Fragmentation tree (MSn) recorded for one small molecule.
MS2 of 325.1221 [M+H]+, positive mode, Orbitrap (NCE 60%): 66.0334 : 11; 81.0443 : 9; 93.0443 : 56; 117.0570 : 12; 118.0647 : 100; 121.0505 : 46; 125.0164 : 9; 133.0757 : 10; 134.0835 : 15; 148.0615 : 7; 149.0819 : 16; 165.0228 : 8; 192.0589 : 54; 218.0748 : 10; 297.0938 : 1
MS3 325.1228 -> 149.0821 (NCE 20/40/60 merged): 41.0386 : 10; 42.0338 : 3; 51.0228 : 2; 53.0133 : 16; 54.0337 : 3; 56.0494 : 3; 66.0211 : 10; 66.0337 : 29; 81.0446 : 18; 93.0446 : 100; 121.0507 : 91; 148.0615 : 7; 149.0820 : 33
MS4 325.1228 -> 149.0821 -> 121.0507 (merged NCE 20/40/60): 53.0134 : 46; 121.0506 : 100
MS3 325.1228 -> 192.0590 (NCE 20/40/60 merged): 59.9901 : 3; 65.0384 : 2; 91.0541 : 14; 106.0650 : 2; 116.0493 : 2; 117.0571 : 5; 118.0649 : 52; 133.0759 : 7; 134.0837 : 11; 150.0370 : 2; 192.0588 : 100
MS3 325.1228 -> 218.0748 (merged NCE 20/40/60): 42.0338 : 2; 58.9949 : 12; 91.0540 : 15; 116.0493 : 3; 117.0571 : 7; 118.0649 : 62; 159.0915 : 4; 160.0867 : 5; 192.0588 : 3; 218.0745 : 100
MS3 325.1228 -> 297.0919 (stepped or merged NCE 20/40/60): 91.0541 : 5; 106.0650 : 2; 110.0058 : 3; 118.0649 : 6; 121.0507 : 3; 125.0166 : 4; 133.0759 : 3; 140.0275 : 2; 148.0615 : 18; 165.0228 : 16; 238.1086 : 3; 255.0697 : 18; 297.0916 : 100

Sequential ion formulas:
C16H17N6S+ -(C2H4)-> C14H13N6S+
FORMULA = C16H16N6S
SMILES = CCn1nc(C)cc1-c1nn2c(-c3ccc(C)cc3)nnc2s1
